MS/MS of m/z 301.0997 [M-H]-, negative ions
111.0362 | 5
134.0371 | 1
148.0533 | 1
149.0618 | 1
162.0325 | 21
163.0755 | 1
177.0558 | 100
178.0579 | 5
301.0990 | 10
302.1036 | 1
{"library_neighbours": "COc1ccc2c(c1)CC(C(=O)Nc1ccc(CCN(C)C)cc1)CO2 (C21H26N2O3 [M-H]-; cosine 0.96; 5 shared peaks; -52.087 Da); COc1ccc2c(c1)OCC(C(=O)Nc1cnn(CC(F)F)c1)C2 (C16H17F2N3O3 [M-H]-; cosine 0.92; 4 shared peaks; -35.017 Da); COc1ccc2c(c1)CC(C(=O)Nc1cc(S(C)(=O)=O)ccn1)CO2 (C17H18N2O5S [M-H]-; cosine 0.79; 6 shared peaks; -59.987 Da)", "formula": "C16H15FN2O3", "smiles": "COc1ccc2c(c1)CC(C(=O)Nc1ccc(F)cn1)CO2", "instrument": "Bruker timsTOF Pro 2", "collision_energy": "20 eV", "ccs": "173.4"}
